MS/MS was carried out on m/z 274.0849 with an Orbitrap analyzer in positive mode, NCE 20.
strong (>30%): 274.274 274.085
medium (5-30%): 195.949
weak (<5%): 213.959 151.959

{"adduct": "[M+Na]+", "candidate_formulas": "C13H14FNO3 (-0.4 ppm), C11H16F3NS (+0.5 ppm), C9H13N7S (+1.5 ppm), C6H14FN7OS (-3.1 ppm), C8H14F5NO2 (+4.8 ppm); 10 CHNOPSFCl formulas within 5 ppm", "formula": "C13H14FNO3"}
